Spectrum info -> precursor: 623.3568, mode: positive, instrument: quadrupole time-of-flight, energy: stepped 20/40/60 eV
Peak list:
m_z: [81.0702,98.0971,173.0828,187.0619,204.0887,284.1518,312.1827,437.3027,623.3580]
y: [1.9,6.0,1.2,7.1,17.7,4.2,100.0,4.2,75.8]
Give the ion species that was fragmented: [2M+H]+. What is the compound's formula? C17H21N5O. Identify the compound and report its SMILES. O=C(Nc1cnn(-c2ccccc2)n1)N1CCC1C1CCCC1.
